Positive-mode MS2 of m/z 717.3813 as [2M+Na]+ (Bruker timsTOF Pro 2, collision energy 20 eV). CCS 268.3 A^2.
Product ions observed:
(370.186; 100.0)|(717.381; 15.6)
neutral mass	347.1957
formula	C17H25N5O3
fragments	370.186 C17H25N5NaO3+
